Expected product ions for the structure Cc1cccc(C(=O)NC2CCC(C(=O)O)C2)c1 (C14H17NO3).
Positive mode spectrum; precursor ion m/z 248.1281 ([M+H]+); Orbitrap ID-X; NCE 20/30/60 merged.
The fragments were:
**Abundant [>30%]** 91.0539 [C7H7+],119.0489 [C8H7O+]
**Less abundant [5-30%]** 67.0539 [C5H7+],109.0645,112.0755 [C6H10NO+],202.1226 [C13H16NO+],248.1280 [C14H18NO3+]
**Low abundance [<5%]** 65.0383 [C5H5+],93.0696 [C7H9+],136.0755 [C8H10NO+],230.1177 [C14H16NO2+]
